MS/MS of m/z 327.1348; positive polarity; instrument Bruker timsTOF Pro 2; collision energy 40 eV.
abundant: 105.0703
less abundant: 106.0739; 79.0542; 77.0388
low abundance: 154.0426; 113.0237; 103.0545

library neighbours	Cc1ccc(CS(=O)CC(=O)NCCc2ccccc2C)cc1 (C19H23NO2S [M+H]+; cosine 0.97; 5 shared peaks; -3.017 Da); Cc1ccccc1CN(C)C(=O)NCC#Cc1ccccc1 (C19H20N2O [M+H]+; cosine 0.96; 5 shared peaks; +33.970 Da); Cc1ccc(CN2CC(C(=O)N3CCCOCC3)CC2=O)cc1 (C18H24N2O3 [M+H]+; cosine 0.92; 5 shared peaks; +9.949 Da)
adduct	[M+H]+
candidate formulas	C11H18N8O2S (+0.6 ppm), C18H18N2O4 (+2.7 ppm), C8H17ClF2N10 (-5.8 ppm), C11H15FN8O3 (+7.4 ppm), C18H21ClF2O (+8.0 ppm); 55 CHNOPSFCl formulas within 10 ppm
formula	C18H18N2O4
fragments	105.0703 C8H9+, 79.0542 C6H7+, 77.0388 C6H5+
diagnostic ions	77.0388 = phenyl
groups	carboxylic acid; amide; benzene ring; pyridine
smiles	Cc1ccc(Cn2cccc(NC(=O)C3CC3C(=O)O)c2=O)cc1
